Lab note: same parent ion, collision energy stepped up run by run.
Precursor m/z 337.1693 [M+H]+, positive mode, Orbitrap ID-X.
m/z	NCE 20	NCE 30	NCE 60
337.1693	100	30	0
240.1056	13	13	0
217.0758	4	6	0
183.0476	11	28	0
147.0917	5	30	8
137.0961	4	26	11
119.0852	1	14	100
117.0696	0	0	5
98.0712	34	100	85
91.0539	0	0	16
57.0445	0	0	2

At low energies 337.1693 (C16H25N4O2S+) dominates the spectrum; 119.0852 (C9H11+) does so at high energies.
Major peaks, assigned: 240.1056 C12H18NO2S+; 183.0476 C9H11O2S+; 119.0852 C9H11+; 98.0712 C4H8N3+. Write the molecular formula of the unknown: C16H24N4O2S. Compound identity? N-[2-(3,5-dimethyl-1H-1,2,4-triazol-1-yl)propyl]-2,4,6-trimethylbenzenesulfonamide. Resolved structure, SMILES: Cc1cc(C)c(S(=O)(=O)NCC(C)n2nc(C)nc2C)c(C)c1.
